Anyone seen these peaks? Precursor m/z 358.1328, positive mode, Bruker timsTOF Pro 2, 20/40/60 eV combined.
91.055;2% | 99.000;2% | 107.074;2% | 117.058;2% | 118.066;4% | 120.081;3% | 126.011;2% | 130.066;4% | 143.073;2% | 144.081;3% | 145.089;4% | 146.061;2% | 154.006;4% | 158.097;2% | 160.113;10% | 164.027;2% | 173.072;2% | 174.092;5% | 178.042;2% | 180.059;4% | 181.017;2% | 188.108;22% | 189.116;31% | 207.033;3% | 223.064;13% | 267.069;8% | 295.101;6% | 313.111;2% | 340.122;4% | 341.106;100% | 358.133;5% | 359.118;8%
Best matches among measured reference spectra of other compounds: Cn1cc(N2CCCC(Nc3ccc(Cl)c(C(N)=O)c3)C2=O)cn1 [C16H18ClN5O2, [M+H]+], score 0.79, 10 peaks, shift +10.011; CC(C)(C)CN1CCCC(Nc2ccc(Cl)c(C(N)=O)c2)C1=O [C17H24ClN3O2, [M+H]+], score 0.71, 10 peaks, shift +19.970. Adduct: [M+H]+. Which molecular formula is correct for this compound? C19H20ClN3O2. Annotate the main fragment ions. 341.106 C19H18ClN2O2+, 295.101 C18H16ClN2+, 267.069 C16H12ClN2+, 223.064 C11H12ClN2O+, 188.108 C12H14NO+, 174.092 C11H12NO+, 160.113 C11H14N+, 118.066 C8H8N+. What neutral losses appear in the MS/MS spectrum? H3N (ammonia) to 341.106. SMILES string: Cc1ccccc1N1CCCC(Nc2ccc(Cl)c(C(N)=O)c2)C1=O.
